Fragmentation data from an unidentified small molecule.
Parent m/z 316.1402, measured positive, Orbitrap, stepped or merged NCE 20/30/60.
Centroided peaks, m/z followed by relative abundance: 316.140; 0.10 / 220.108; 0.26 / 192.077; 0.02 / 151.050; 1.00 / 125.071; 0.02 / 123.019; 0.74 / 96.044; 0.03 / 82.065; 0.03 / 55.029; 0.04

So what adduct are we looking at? [M+H]+. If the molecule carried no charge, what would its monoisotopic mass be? 315.1331. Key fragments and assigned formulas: 220.108 C11H14N3O2+; 151.050 C7H7N2O2+; 123.019 C5H3N2O2+. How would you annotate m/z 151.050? C7H7N2O2+. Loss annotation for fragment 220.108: C4H4N2O. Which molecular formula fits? C15H17N5O3. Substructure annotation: amide; pyrrolidine; pyrazole. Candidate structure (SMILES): O=C(c1cnn2c1OCCC2)N1CCC(Oc2cccnn2)C1.
